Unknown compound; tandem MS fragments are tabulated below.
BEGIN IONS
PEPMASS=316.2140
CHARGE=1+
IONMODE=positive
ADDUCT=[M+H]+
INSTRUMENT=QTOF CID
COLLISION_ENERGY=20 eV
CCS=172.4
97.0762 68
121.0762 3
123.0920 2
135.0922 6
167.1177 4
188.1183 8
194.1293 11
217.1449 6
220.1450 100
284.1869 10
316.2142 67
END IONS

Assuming [M+H]+, what neutral mass results? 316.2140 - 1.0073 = 315.2067 Da.
Mass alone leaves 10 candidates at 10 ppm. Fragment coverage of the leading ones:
C14H26FN5O2 -1.0 ppm, 43%
C9H27ClFN9 +1.7 ppm, 51%
C17H25N5O +2.6 ppm, 98%
No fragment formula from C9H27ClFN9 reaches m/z 284.1869, yet C17H25N5O explains it as C16H22N5+.
Assigned: C17H25N5O; ppm error +2.6; rings + double bonds 8.
Explained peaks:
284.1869 C16H22N5+, loss of methanol (CH4O)
220.1450 C12H18N3O+, loss of C5H8N2
194.1293 C10H16N3O+, loss of C7H10N2
188.1183 C11H14N3+, loss of C6H12N2O
97.0762 C5H9N2+, loss of C12H17N3O
Fragments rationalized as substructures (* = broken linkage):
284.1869 *C1CC(c2nc(C)c(C)[nH]2)N(Cc2cnc(CC)nc2)C1
220.1450 *C1CC(OC)CN1Cc1cnc(CC)nc1
194.1293 *N1CC(OC)CC1c1nc(C)c(C)[nH]1
188.1183 *C1CC(*)N(Cc2cnc(CC)nc2)C1
Hence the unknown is CCc1ncc(CN2CC(OC)CC2c2nc(C)c(C)[nH]2)cn1, corresponding to C17H25N5O.
